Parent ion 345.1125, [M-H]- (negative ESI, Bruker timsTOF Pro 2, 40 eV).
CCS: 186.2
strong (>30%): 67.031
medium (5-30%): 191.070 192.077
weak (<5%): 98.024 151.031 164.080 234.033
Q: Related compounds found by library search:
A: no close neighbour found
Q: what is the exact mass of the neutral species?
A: 346.1197
Q: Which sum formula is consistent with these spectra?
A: C17H19ClN4O2
Q: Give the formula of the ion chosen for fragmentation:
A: C17H18ClN4O2-
Q: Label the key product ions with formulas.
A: 192.077 C9H10N3O2-; 98.024 C4H4NO2-; 67.031 C3H3N2-
Q: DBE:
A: 10
Q: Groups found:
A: amide; lactam; benzene ring; imidazole; aryl chloride
Q: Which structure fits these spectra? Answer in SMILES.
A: CN1C(=O)CC(C(=O)NCCn2ccnc2)C1c1cccc(Cl)c1
Q: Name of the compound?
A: 2-(3-chlorophenyl)-N-[2-(1H-imidazol-1-yl)ethyl]-1-methyl-5-oxopyrrolidine-3-carboxamide
